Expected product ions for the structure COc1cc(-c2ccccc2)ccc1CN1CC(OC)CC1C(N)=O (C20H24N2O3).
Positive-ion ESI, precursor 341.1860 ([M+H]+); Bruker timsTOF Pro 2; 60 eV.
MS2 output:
115.055 23
128.063 69
141.070 77 C11H9+
151.055 81 C12H7+
152.063 973 C12H8+
165.070 999 C13H9+
166.078 386 C13H10+
167.086 736 C13H11+
Ion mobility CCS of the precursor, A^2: 183.5
